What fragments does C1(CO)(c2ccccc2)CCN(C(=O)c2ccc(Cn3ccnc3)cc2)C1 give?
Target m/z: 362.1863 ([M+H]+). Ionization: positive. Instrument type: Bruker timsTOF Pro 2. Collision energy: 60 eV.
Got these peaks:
strong (>30%): 90.0469 [C7H6+] 91.0546 [C7H7+] 118.0420
medium (5-30%): 89.0391 [C7H5+] 103.0548 [C8H7+] 105.0707 [C8H9+] 106.0658 [C7H8N+] 115.0549 [C9H7+] 117.0704 [C9H9+] 118.0661 [C8H8N+] 129.0705 [C10H9+] 144.0812 [C10H10N+] 145.0886 [C10H11N+] 156.0815 [C11H10N+] 207.1079 235.1364 [C17H17N+] 266.1547 [C18H20NO+]
weak (<5%): 128.0624 [C10H8+] 158.0969 [C11H12N+] 206.0966 [C15H12N+]
Collision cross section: 201.8
